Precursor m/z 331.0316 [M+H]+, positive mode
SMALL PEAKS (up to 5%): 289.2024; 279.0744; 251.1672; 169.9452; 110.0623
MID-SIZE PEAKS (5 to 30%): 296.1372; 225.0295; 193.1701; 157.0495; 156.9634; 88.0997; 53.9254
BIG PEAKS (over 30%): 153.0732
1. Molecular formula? C13H12ClFN2O3S
2. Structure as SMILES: COc1cccc(F)c1C(C)NC(=O)c1snc(O)c1Cl
3. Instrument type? Bruker timsTOF Pro 2
4. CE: 20 eV
5. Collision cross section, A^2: 246.7
